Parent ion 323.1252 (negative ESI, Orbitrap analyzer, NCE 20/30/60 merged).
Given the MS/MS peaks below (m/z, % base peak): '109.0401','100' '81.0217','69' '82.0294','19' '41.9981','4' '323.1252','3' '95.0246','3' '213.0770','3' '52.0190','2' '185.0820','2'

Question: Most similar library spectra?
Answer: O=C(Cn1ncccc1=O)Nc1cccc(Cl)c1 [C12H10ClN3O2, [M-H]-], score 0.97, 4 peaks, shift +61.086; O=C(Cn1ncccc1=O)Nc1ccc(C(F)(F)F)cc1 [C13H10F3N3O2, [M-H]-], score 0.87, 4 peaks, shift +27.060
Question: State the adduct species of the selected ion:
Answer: [M-H]-
Question: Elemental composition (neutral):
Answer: C16H16N6O2
Question: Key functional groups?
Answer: amide, pyridine, pyrazole
Question: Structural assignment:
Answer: Cn1nccc1-c1cncc(CNC(=O)Cn2ncccc2=O)c1
